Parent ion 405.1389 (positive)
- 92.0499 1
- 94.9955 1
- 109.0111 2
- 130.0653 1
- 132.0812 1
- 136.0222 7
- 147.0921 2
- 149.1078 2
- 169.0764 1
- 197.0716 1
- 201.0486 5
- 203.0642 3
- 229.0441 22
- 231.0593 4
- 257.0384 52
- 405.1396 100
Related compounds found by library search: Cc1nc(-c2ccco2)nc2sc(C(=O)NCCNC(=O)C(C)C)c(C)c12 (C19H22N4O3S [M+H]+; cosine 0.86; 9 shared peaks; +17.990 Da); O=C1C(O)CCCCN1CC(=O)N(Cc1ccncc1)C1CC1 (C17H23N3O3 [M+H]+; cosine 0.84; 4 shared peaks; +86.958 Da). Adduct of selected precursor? [M+H]+. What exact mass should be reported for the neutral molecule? 404.1307. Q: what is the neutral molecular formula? C22H20N4O2S. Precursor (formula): C22H21N4O2S+. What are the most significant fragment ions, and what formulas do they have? 231.0593 C12H11N2OS+, 229.0441 C12H9N2OS+, 201.0486 C11H9N2S+. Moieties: amide; pyridine; pyrrolidine; furan; thiophene; pyrimidine. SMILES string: Cc1nc(-c2ccco2)nc2sc(C(=O)N3CCCC3c3cccnc3)c(C)c12. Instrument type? Bruker timsTOF Pro 2. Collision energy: stepped 20/40/60 eV. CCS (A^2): 191.8.
